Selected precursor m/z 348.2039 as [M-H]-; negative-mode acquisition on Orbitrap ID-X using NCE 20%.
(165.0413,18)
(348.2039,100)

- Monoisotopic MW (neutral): 349.2114
- Based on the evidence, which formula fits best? C17H27N5O3
- Deduce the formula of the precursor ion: C17H26N5O3-
- Translate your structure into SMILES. C(C)(C)CN(CC(C)C)C(=O)CCn1c(=O)c2[nH]cnc2n(C)c1=O
